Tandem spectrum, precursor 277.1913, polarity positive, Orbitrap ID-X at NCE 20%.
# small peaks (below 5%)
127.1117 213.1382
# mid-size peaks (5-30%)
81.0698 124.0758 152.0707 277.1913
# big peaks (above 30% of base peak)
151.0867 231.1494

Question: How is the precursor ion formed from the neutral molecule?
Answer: [M+H]+
Question: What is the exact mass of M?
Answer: 276.1838
Question: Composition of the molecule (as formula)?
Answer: C16H24N2O2
Question: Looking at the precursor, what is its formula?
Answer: C16H25N2O2+
Question: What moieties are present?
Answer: amide; pyridine
Question: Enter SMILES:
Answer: CCOC1CCCCC1NC(=O)c1ncc(C)cc1C
